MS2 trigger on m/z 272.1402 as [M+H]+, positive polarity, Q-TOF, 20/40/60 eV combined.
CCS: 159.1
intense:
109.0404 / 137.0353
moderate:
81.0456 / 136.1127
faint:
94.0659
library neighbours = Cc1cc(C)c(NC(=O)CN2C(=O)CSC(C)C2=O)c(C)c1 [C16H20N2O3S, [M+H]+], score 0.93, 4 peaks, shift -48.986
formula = C15H17N3O2
fragments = 137.0353 C6H5N2O2+; 136.1127 C9H14N+; 109.0404 C5H5N2O+; 94.0659 C6H8N+; 81.0456 C4H5N2+
smiles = CC(C)N(C(=O)Cn1ncccc1=O)c1ccccc1
